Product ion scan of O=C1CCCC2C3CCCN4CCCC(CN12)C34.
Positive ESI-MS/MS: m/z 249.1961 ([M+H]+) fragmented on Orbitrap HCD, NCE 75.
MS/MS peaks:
strong (>30%): 96.081 110.096 148.112 150.128 176.107 249.197
medium (5-30%): 55.018 70.065 84.081 98.060 98.096 112.075 120.081 122.096 134.096 136.112
